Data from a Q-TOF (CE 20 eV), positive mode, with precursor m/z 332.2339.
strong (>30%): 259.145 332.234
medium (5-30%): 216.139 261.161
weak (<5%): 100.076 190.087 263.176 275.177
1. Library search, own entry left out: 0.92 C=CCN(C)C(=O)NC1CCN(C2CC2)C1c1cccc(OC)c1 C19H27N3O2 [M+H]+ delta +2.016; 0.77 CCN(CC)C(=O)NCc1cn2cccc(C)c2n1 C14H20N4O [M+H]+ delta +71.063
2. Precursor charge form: [M+H]+
3. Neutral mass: 331.2260
4. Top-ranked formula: C19H29N3O2
5. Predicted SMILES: COc1cccc(C2C(NC(=O)N(C)C(C)C)CCN2C2CC2)c1
